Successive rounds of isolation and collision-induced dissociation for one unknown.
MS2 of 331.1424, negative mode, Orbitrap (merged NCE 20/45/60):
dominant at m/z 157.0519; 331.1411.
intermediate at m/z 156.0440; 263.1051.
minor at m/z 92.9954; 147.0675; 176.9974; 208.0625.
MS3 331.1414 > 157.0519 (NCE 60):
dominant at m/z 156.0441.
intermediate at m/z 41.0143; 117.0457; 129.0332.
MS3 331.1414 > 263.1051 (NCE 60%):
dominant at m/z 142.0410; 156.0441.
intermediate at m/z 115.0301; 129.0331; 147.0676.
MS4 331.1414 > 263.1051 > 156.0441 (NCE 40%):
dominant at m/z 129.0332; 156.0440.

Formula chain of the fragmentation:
C17H15N8- -(C9H10N4)-> C8H5N4-
Which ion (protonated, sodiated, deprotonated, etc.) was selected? [M-H]-
Formula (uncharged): C17H16N8
Which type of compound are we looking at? Organoheterocyclic compounds > Benzimidazoles
Canonical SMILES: c1cc(Nc2cc(C3CC3)[nH]n2)nc(Nc2ccc3nc[nH]c3c2)n1
